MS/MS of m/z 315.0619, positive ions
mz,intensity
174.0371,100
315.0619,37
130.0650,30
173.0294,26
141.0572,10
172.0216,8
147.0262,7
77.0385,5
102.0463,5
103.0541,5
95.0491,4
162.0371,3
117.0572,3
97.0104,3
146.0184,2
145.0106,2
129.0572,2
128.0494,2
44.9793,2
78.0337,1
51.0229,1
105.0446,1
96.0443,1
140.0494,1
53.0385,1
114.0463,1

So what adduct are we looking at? [M+H]+. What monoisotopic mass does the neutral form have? 314.0548. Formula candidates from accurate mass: C16H14N2OS2 (-0.4 ppm), C9H15ClF4O5 (+0.7 ppm), C8H15F4O6P (+1.2 ppm), C12H11FN2O7 (-1.3 ppm), C14H16FO3PS (+1.4 ppm); 40 CHNOPSFCl formulas within 5 ppm. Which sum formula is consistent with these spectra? C16H14N2OS2. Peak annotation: 174.0371 C10H8NS+; 173.0294 C10H7NS+; 172.0216 C10H6NS+; 162.0371 C9H8NS+; 77.0385 C6H5+. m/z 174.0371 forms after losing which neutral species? C6H7NOS. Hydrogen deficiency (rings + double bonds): 11. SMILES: O=C(Cc1cccs1)NCc1cccnc1-c1ccsc1. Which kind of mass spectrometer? Orbitrap ID-X, MSn scans merged into one pseudo-MS2. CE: merged NCE 20/30/40/45/60.
